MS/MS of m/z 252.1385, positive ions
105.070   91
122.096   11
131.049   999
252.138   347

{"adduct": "[M+H]+", "candidate_formulas": "C17H17NO (+0.8 ppm), C9H21N3O3S (+3.4 ppm), C14H18FNO2 (-3.7 ppm); 5 CHNOPSFCl formulas within 5 ppm", "formula": "C17H17NO", "name": "N-Phenethylcinnamamide", "smiles": "O=C(C=Cc1ccccc1)NCCc1ccccc1", "instrument": "Orbitrap ID-X", "collision_energy": "NCE 20"}
